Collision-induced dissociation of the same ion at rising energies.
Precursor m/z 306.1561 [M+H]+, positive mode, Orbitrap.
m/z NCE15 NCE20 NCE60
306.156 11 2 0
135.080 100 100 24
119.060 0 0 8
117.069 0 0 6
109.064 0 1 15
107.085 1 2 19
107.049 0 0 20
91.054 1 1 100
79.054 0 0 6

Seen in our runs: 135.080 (C9H11O+) tops the low-energy scan, 91.054 (C7H7+) tops the high-energy scan.
Write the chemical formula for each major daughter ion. 135.080 C9H11O+; 109.064 C7H9O+; 107.085 C8H11+; 107.049 C7H7O+; 91.054 C7H7+. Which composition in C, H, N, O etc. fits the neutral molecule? C14H19N5O3. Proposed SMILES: CCOc1ccccc1CNCCNC(=O)c1nonc1N.
